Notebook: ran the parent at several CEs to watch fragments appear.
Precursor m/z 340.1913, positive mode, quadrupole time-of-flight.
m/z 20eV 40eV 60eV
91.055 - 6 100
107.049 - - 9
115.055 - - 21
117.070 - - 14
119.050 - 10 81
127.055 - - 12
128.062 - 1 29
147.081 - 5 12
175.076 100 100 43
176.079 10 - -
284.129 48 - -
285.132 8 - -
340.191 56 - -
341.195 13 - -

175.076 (C11H11O2+) rules the low-energy spectrum, and 91.055 (C7H7+) rules the high-energy one.
Q: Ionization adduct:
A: [M+H]+
Q: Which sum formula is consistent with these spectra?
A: C21H25NO3
Q: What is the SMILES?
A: CC(C)(C)c1ccc(O)c(NC(=O)c2cccc(C3CCOC3)c2)c1
